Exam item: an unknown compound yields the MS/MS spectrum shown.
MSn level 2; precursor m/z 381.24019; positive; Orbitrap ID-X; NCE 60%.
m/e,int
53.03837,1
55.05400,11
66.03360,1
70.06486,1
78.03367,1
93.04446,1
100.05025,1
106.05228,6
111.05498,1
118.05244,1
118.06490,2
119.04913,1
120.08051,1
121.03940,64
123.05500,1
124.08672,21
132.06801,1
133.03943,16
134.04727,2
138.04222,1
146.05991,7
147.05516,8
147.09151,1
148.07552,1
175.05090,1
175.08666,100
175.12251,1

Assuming [M+H]+, subtracting the adduct gives 381.24019 - 1.0073 = 380.2329 Da for the neutral.
Filtering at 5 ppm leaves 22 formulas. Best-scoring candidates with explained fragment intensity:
C21H28N6O +1.2 ppm, 99%
C18H29FN6O2 -1.8 ppm, 100%
C19H33N4O2P -3.2 ppm, 100%
C20H33ClN4O -3.6 ppm, 100%
Tie-break: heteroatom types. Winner C21H28N6O (+1.2 ppm, RDBE 11); runner-up C18H29FN6O2 needs more element kinds.
Reading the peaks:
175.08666 C10H11N2O+, loss of C11H18N4
147.05516 C8H7N2O+, loss of C13H22N4
146.05991 C9H8NO+, loss of C12H21N5
133.03943 C7H5N2O+, loss of C14H24N4
124.08672 C6H10N3+, loss of C15H19N3O
121.03940 C6H5N2O+, loss of C15H24N4
106.05228 C6H6N2+, loss of C15H23N4O
55.05400 C4H7+, loss of C17H22N6O
Output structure O=C(c1ccc(NCC2CC2)nc1)N1CCCCC1c1nnc2n1CCCC2, formula C21H28N6O.
